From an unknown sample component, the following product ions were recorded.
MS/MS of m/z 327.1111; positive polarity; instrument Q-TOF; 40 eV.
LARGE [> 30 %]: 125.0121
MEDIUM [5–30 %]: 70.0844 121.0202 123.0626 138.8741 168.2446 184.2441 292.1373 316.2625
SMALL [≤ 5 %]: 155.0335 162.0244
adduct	[M+H]+
formula	C15H19ClN2O4
groups	amide, methoxy, benzene ring, pyrrolidine, aryl chloride
name	(2S,4S)-1-[2-(2-chloro-6-methoxyphenyl)acetyl]-4-methoxypyrrolidine-2-carboxamide
smiles	COc1cccc(Cl)c1CC(=O)N1CC(OC)CC1C(N)=O
